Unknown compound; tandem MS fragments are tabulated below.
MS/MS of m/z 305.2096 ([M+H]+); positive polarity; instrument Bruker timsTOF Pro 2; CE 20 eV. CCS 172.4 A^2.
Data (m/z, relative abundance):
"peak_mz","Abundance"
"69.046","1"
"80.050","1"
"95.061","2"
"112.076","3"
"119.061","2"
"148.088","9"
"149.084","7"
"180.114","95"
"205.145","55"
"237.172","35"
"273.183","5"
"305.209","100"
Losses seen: CH4O (methanol) to 273.183. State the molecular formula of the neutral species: C15H24N6O. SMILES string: COC1CC(c2ncc[nH]2)N(Cc2ncnn2CC(C)C)C1.
